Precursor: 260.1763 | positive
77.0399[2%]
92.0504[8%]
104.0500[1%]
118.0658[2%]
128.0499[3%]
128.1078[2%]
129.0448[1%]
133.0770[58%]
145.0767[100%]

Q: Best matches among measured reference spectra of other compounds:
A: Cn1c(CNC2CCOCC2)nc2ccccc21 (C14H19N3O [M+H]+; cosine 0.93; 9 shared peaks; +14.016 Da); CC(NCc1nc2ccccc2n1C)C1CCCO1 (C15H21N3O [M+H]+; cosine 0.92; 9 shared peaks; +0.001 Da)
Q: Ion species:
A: [M+H]+
Q: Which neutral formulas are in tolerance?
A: C15H21N3O (+2.2 ppm), C14H26ClNO (-4.9 ppm), C8H18FN9 (+8.1 ppm); 6 CHNOPSFCl formulas within 10 ppm
Q: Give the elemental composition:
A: C15H21N3O
Q: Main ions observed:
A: 145.0767 C9H9N2+; 133.0770 C8H9N2+; 128.0499 C9H6N+
Q: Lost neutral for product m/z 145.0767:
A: C6H13NO
Q: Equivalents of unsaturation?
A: 7
Q: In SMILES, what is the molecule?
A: O1CCCC(CNCc2nc3ccccc3n2C)C1
Q: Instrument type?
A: Bruker timsTOF Pro 2
Q: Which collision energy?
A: 40 eV
Q: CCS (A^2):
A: 158.3
